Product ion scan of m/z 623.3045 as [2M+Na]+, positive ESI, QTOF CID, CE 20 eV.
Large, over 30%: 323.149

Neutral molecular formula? C16H20N4O2. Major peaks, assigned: 323.149 C16H20N4NaO2+.
